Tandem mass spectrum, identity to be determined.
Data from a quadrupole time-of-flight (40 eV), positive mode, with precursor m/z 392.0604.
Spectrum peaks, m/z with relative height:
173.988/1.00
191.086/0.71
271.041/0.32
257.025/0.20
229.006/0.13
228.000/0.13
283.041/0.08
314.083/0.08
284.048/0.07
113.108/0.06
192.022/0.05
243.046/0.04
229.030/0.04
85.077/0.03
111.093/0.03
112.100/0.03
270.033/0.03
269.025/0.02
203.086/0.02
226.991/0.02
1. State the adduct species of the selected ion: [M+H]+
2. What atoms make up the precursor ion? C15H20Cl2N3O3S+
3. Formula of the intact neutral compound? C15H19Cl2N3O3S
4. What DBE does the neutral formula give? 7
5. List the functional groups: lactam, tertiary amine, sulfonamide, benzene ring, piperazine, aryl chloride
6. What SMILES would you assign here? c1(Cl)ccc(N2CCC(N3CCN(S(C)(=O)=O)CC3)C2=O)c(Cl)c1
